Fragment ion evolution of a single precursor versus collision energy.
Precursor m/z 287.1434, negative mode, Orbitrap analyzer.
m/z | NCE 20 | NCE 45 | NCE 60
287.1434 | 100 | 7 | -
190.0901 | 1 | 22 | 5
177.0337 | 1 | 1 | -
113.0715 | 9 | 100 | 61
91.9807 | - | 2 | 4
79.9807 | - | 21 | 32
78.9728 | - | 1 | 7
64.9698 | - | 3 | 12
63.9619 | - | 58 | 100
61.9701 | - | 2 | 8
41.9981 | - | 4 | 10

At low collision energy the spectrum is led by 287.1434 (C13H23N2O3S-); at high energy, 63.9619 (O2S-) takes over.
How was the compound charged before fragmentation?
[M-H]-
Label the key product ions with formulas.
190.0901 C8H16NO2S-, 113.0715 C5H9N2O-, 79.9807 H2NO2S-, 64.9698 HO2S-, 63.9619 O2S-, 41.9981 CNO-
Which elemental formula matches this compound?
C13H24N2O3S
Enter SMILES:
O=C1CC(CNS(=O)(=O)CCC2CCCCC2)CN1
